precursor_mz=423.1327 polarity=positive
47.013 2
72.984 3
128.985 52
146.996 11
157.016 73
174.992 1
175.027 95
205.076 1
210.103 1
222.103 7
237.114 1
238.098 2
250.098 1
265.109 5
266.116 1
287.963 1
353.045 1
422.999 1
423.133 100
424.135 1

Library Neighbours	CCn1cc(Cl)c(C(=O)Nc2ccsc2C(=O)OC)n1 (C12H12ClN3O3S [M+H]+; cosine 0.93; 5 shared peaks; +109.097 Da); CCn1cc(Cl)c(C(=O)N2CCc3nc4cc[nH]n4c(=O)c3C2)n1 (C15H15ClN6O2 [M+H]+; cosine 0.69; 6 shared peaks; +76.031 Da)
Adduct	[M+H]+
Formula	C21H19ClN6O2
Groups	amide, benzene ring, pyrazole, pyrimidine, aryl chloride
Smiles	CCn1cc(Cl)c(C(=O)N2CCc3c(nc4cc(-c5ccccc5)[nH]n4c3=O)C2)n1
Instrument	Orbitrap ID-X
Collision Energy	merged NCE 20/45/60
